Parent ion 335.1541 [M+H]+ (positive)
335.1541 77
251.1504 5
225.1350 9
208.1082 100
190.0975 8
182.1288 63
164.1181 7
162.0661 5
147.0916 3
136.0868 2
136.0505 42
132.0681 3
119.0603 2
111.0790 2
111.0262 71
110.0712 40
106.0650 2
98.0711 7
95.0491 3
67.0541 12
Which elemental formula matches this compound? C16H22N4O2S. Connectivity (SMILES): CC(NC(=O)Nc1cc(C2CCCOC2)nn1C)c1cccs1. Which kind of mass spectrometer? Orbitrap ID-X. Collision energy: NCE 20/30/60 merged.
